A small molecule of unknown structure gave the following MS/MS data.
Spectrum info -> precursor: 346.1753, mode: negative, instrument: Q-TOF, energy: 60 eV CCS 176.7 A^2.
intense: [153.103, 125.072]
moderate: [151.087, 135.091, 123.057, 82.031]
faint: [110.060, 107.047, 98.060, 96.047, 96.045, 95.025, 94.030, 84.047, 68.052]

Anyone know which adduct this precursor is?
[M-H]-
Exact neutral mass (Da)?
347.1821
Single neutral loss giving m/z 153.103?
C8H10F3NO
Molecular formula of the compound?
C16H24F3N3O2
Molecular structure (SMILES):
O=C(NC1CC1)C1CCCN1C(=O)NC(C1CCCC1)C(F)(F)F
